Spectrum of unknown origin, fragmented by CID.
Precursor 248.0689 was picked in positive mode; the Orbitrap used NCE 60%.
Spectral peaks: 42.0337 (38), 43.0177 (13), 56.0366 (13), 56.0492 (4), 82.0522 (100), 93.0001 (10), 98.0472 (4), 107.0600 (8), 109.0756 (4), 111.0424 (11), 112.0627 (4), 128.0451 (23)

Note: [M+H]+ assumed; M = 248.0689 - 1.0073 = 247.0616 Da.
5 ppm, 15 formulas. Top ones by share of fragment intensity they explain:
C9H6FN7O -0.7 ppm, 84%
C11H10ClN5 -3.4 ppm, 72%
C8H13N3O4S -4.3 ppm, 100%
C8H10FN3O5 +4.8 ppm, 96%
Given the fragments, C8H13N3O4S is the most plausible formula (-4.3 ppm; RDBE 4).
Consistent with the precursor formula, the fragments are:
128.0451 C4H6N3O2+, loss of C4H8O2S
111.0424 C4H5N3O+, loss of C4H9O3S
109.0756 C6H9N2+, loss of C2H5NO4S
107.0600 C6H7N2+, loss of C2H7NO4S
93.0001 C2H5O2S+, loss of C6H9N3O2
82.0522 C4H6N2+, loss of C4H8NO4S
Structural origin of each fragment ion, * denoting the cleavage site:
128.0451 *n1c([N+](=O)[O-])cnc1C
111.0424 *n1c([N+](*)=O)cnc1C
109.0756 *CCn1c(*)cnc1C
107.0600 *CCn1c(*)cnc1C
It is tinidazole, C8H13N3O4S; SMILES string CCS(=O)(=O)CCn1c([N+](=O)[O-])cnc1C.
